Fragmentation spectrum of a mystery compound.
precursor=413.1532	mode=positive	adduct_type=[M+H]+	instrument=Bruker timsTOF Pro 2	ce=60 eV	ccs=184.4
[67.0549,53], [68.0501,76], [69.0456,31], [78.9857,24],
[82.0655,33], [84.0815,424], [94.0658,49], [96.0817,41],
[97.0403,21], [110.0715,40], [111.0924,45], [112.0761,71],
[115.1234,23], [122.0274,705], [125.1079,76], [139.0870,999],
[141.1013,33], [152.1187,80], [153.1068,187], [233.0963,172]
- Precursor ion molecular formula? C14H29N4O6S2+
- Main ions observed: 139.0870 C7H11N2O+, 122.0274 C3H8NO2S+, 84.0815 C5H10N+
- Provide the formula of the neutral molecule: C14H28N4O6S2
- Present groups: amide, sulfonamide, pyrrolidine
- Name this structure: N-{[(2R)-1-(2-ethanesulfonamidoacetyl)pyrrolidin-2-yl]methyl}-N-methyl-2-(N-methylmethanesulfonamido)acetamide
- Structural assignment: CCS(=O)(=O)NCC(=O)N1CCCC1CN(C)C(=O)CN(C)S(C)(=O)=O
